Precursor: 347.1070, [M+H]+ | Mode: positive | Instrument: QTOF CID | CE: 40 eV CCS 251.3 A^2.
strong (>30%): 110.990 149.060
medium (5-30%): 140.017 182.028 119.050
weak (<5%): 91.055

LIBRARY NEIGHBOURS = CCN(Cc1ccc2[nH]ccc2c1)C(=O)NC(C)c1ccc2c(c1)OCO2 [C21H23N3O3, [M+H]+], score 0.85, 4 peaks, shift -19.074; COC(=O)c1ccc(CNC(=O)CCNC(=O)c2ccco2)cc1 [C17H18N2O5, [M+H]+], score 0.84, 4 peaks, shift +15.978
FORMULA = C17H18N2O4S
GROUPS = amide, benzene ring, thiophene
SMILES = O=C(CCNC(=O)c1ccsc1)NCCc1ccc2c(c1)OCO2
